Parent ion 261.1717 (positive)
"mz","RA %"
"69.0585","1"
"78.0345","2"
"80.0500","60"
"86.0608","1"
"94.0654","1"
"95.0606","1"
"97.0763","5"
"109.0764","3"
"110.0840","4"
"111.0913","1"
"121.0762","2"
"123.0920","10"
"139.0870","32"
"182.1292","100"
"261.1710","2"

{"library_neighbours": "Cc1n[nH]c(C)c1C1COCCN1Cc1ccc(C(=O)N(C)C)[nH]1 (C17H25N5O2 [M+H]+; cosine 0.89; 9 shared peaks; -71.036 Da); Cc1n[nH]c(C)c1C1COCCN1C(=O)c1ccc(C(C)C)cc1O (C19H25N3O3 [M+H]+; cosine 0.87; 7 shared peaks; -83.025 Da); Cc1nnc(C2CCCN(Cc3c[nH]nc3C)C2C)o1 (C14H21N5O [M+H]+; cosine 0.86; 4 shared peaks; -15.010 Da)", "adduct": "[M+H]+", "candidate_formulas": "C14H20N4O (+2.7 ppm), C12H25N2O2P (-3.6 ppm), C13H25ClN2O (-4.3 ppm), C9H20F4N4 (+7.7 ppm); 8 CHNOPSFCl formulas within 10 ppm", "formula": "C14H20N4O", "smiles": "Cc1n[nH]c(C)c1C1COCCN1Cc1cc[nH]c1", "instrument": "Bruker timsTOF Pro 2", "collision_energy": "stepped 20/40/60 eV", "ccs": "160.2"}
